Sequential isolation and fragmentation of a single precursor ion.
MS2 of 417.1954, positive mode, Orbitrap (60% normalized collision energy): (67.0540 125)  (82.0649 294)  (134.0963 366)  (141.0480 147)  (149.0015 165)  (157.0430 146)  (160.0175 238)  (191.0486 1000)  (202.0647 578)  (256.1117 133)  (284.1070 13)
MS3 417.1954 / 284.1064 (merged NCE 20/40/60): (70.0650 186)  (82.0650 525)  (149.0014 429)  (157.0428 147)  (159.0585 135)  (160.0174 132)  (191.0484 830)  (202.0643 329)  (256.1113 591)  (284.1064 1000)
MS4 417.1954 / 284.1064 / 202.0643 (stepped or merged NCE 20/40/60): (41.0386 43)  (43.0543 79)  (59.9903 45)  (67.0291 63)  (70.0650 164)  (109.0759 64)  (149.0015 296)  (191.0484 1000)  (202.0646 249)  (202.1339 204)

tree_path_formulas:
C21H29N4O3S+, minus C9H11N gives C12H18N3O3S+, minus C5H6O gives C7H12N3O2S+
Q: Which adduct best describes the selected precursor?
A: [M+H]+
Q: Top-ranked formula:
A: C21H28N4O3S
Q: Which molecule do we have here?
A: 2-(1-{[1-(PROPAN-2-YL)-1H-IMIDAZOL-4-YL]SULFONYL}PIPERIDINE-4-CARBONYL)-1,2,3,4-TETRAHYDROISOQUINOLINE
Q: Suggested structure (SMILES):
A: CC(C)n1cnc(S(=O)(=O)N2CCC(C(=O)N3CCc4ccccc4C3)CC2)c1
